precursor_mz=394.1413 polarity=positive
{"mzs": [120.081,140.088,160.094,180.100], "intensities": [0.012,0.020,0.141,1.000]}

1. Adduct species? [M+H]+
2. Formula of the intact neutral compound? C16H22F3N3O3S
3. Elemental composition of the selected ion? C16H23F3N3O3S+
4. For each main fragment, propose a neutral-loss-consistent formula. 180.100 C8H13F3N+; 160.094 C8H12F2N+
5. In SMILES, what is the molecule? CC1(C)C(C(F)(F)F)CCN1CCC(=O)Nc1cccc(S(N)(=O)=O)c1
6. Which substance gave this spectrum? 3-[2,2-dimethyl-3-(trifluoromethyl)pyrrolidin-1-yl]-N-(3-sulfamoylphenyl)propanamide
7. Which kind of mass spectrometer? Bruker timsTOF Pro 2
8. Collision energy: 40 eV
9. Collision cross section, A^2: 192.7
